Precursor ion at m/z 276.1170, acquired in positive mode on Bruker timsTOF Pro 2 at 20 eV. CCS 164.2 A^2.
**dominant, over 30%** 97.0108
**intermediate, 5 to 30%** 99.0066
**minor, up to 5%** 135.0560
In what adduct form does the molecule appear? [M+H]+. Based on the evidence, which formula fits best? C14H17N3OS. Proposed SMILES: CCN(Cc1cccs1)C(=O)c1cc(C2CC2)[nH]n1.
